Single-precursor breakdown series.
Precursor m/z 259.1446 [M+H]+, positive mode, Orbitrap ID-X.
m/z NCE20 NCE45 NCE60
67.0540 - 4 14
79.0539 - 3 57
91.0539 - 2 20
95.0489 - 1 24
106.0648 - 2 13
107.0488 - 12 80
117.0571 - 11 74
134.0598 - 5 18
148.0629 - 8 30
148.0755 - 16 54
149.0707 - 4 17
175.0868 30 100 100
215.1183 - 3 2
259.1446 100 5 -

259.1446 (C15H19N2O2+) is most intense at low collision energy but is overtaken by 175.0868 (C10H11N2O+) at high collision energy.
Q: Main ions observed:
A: 175.0868 C10H11N2O+, 149.0707 C8H9N2O+, 148.0629 C8H8N2O+, 134.0598 C8H8NO+, 107.0488 C7H7O+, 106.0648 C7H8N+, 95.0489 C6H7O+, 91.0539 C7H7+
Q: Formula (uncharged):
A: C15H18N2O2
Q: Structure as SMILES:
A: Cc1cccc2nc(N3CCOCC4(CC4)C3)oc12
